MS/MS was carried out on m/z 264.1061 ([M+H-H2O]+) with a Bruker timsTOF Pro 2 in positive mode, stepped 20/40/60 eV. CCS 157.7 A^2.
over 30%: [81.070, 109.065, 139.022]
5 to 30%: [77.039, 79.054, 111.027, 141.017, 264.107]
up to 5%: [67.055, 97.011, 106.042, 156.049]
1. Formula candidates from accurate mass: C14H17ClFN3 (-0.4 ppm), C12H13F2N5O (+2.0 ppm), C14H19NO3S (+2.9 ppm), C7H16FN7O2S (+8.4 ppm); 20 CHNOPSFCl formulas within 10 ppm
2. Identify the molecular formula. C14H19NO3S
3. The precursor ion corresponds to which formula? C14H18NO2S+
4. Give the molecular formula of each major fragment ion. 139.022 C7H7OS+; 109.065 C7H9O+; 81.070 C6H9+
5. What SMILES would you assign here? CCc1ccsc1C(=O)NC1CCCCC1C(=O)O
